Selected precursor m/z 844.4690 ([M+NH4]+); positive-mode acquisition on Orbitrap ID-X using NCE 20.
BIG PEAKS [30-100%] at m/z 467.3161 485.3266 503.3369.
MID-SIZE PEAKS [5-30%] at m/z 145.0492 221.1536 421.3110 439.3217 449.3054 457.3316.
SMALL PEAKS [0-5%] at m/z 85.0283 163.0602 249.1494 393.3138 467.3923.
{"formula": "C42H66O16", "fragments": "503.3369 C30H47O6+; 485.3266 C30H45O5+; 467.3161 C30H43O4+", "class": "Lipids and lipid-like molecules > Prenol lipids > Terpene glycosides", "groups": "carboxylic acid; ester; alcohol; glycoside", "smiles": "CC12CCC(O)C(C)(C(=O)O)C1CCC1(C)C2CC=C2C3C(C(=O)OC4OC(COC5OC(CO)C(O)C(O)C5O)C(O)C(O)C4O)(CCC(C)C3(C)O)CCC21C"}
